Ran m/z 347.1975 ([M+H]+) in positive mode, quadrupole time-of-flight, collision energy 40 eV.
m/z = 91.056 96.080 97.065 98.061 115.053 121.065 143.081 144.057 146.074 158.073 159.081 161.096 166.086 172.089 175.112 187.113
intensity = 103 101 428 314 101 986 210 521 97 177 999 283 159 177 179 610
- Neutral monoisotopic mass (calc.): 346.1893
- Single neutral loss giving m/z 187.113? C6H12N2O3
- Predicted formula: C19H26N2O4
- Ring/double-bond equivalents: 8
- Substructure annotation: amide; lactam; methoxy; benzene ring
- In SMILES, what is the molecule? COc1ccc(C2(CNC(=O)C3CC(=O)N(C)C3)CCOCC2)cc1
